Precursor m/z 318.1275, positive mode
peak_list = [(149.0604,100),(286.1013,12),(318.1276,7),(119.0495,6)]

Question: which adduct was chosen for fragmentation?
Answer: [M+H]+
Question: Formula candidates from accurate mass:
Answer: C16H19N3O2S (+1.3 ppm), C13H17F2N3O4 (+4.8 ppm), C12H25ClFNO3S (-8.0 ppm); 47 CHNOPSFCl formulas within 10 ppm
Question: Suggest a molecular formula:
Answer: C16H19N3O2S
Question: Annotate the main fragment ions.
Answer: 286.1013 C15H16N3OS+; 149.0604 C9H9O2+; 119.0495 C8H7O+
Question: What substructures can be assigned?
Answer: amide, methoxy, benzene ring, piperazine, thiazole
Question: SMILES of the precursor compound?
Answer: C1CN(c2nccs2)CCN1C(=O)c1ccccc1COC
Question: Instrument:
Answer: Bruker timsTOF Pro 2
Question: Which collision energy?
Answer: 20 eV
Question: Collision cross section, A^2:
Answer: 165.8
